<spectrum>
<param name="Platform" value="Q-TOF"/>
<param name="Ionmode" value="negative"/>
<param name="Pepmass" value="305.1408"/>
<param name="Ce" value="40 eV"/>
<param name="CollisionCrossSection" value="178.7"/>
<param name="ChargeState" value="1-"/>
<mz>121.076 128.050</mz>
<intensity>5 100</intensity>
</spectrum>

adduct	[M-H]-
candidate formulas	C18H18N4O (0.0 ppm), C14H23FO6 (+0.7 ppm), C15H24F2O2S (+5.1 ppm), C16H23N2O2P (-5.4 ppm), C12H23ClN4O3 (+7.2 ppm); 28 CHNOPSFCl formulas within 10 ppm
formula	C18H18N4O
smiles	C(=O)(NCc1ccnc(N(C)C)c1)c1cccc2ncccc12
